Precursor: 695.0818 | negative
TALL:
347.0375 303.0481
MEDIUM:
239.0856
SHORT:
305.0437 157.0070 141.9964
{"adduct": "[2M-H]-", "formula": "C12H16N2O6S2", "rdbe": "6", "smiles": "O=C(O)c1ccc(S(=O)(=O)NCC2CCS(=O)(=O)CC2)cn1", "instrument": "Bruker timsTOF Pro 2", "collision_energy": "20/40/60 eV combined", "ccs": "247.3"}
